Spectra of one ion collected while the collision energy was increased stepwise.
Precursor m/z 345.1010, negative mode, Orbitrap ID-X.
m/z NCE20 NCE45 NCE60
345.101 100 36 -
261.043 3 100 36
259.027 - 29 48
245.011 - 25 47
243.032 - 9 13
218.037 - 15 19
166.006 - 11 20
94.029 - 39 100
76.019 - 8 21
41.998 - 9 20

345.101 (C18H18ClN2O3-) rules the low-energy spectrum, and 94.029 (C5H4NO-) rules the high-energy one.
Identify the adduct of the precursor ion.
[M-H]-
Assigned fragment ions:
261.043 C13H10ClN2O2-; 259.027 C13H8ClN2O2-; 245.011 C12H6ClN2O2-; 243.032 C13H8ClN2O-; 94.029 C5H4NO-; 76.019 C5H2N-; 41.998 CNO-
Molecular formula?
C18H19ClN2O3
Identify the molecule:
N-(5-chloro-2-methylphenyl)-6-(oxan-4-yloxy)pyridine-3-carboxamide
SMILES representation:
Cc1ccc(Cl)cc1NC(=O)c1ccc(OC2CCOCC2)nc1
